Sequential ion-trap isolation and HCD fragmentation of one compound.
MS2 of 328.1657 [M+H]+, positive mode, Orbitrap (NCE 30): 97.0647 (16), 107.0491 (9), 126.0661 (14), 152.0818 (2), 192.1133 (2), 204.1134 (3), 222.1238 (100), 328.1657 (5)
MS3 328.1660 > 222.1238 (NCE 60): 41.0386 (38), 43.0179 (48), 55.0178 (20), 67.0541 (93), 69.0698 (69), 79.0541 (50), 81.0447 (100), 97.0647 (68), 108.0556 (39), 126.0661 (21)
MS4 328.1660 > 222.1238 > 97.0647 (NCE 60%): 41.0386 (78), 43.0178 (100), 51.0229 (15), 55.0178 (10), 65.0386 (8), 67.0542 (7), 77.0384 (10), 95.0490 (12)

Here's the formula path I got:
C18H22N3O3+ -(C7H6O)-> C11H16N3O2+ -(C5H7N3O)-> C6H9O+
Formula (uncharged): C18H21N3O3. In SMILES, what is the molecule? OCc1ccnc(N2Cc3ccccc3OC3(CCOCC3)C2)n1.
